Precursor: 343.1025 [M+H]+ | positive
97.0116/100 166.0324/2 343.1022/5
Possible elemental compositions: C17H15FN4OS (+0.5 ppm), C17H12F2N4O2 (+7.0 ppm), C22H15ClN2 (+8.3 ppm); 90 CHNOPSFCl formulas within 10 ppm
Anyone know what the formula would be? C17H15FN4OS
Enter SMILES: O=C(c1cn(Cc2cccs2)nn1)N1CCc2ccc(F)cc2C1
Instrument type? Bruker timsTOF Pro 2
Collision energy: 20 eV
Collision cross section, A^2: 179.6
